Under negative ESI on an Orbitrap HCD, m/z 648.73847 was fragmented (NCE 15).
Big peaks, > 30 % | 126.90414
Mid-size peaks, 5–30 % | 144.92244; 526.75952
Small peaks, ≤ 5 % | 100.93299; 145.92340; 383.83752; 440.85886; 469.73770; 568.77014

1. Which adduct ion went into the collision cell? [M+Cl]-
2. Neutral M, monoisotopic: 613.7697
3. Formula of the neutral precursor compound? C11H9I3N2O4
4. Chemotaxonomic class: Benzene and substituted derivatives / Benzoic acids and derivatives
5. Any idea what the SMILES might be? c1(NC(C)=O)c(I)c(C(=O)O)c(I)c(C(=O)NC)c1I
6. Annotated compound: iotalamic acid
